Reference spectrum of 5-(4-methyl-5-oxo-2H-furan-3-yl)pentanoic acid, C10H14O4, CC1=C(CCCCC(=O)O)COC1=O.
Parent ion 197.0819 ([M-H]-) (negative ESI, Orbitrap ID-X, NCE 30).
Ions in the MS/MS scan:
197.081:42%(C10H13O4-)  179.071:81%(C10H11O3-)  165.019:15%  153.092:100%(C9H13O2-)  135.081:37%(C9H11O-)  125.097:20%(C8H13O-)
83.050:12%(C5H7O-)  55.019:16%(C3H3O-)
